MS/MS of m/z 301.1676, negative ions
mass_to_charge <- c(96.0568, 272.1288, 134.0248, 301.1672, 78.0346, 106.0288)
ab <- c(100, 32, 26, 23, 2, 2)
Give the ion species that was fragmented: [M-H]-. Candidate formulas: C16H22N4O2 (+2.0 ppm), C11H23ClN8 (+4.8 ppm), C13H26N4O2S (-9.2 ppm); 15 CHNOPSFCl formulas within 10 ppm. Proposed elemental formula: C16H22N4O2. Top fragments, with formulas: 272.1288 C14H16N4O2-, 134.0248 C7H4NO2-, 96.0568 C4H6N3-. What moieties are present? amide, benzene ring. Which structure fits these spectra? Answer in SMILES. CCOc1ccc(NC(=O)CC(C)n2nc(C)nc2C)cc1. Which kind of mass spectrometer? Bruker timsTOF Pro 2. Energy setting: stepped 20/40/60 eV. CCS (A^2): 184.6.
